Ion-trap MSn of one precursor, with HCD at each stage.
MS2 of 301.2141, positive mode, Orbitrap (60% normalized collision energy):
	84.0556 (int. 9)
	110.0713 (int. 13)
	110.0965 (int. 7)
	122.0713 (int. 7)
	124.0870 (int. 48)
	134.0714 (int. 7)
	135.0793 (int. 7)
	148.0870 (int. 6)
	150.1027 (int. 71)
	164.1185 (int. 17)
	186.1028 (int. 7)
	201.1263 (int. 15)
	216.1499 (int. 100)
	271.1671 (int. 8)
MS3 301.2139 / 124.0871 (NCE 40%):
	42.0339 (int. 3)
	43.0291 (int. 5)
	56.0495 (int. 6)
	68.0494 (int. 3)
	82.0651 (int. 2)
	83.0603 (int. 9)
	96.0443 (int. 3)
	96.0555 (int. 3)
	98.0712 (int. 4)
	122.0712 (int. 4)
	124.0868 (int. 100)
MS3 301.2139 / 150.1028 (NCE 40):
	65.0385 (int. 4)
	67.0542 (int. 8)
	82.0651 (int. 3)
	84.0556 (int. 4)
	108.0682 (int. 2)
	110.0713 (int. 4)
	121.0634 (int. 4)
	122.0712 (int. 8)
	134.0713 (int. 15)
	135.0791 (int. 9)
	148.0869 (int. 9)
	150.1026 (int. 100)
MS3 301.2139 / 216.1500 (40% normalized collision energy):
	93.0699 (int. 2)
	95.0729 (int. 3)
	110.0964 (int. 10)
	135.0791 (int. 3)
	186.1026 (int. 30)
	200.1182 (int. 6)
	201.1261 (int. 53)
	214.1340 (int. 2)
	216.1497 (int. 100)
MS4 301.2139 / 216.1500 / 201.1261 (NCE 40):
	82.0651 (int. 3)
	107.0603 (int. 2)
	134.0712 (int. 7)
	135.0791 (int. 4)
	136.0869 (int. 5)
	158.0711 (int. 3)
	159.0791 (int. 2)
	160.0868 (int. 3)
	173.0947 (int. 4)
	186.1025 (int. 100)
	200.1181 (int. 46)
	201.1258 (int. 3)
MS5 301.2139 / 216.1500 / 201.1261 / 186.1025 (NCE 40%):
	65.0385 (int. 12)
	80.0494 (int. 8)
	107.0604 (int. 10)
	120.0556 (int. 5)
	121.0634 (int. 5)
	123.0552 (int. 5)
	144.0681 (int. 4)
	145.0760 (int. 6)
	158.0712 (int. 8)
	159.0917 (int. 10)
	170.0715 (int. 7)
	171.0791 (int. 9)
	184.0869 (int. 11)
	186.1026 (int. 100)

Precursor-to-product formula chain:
C16H25N6+, minus C10H15N3 gives C6H10N3+
C16H25N6+, minus C8H13N3 gives C8H12N3+
C16H25N6+, minus C3H7N3 gives C13H18N3+, minus CH3 gives C12H15N3+, minus CH3 gives C11H12N3+
1. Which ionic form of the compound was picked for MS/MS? [M+H]+
2. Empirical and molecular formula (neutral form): C16H24N6
3. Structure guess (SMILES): CC(C)(C)c1ccnc(N2CCC(c3nncn3C)CC2)n1
